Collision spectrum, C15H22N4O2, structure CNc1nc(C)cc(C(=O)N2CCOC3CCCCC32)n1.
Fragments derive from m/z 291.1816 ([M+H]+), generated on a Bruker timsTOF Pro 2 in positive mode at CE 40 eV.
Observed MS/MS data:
m/e:
79.055, 81.046, 81.071, 95.061, 97.077, 122.072, 124.088, 149.083, 193.109, 291.183
relative abundance:
2, 15, 2, 59, 4, 100, 26, 33, 27, 3
ann:
C6H7+, -, C6H9+, C5H7N2+, -, C6H8N3+, C6H10N3+, C7H9N4+, C9H13N4O+, C15H23N4O2+
Collision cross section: 176.8
